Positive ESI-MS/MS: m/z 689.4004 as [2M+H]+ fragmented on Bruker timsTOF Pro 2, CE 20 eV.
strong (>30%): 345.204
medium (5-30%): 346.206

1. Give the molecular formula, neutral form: C17H24N6O2
2. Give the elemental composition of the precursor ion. C34H49N12O4+
3. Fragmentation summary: 345.204 C17H25N6O2+
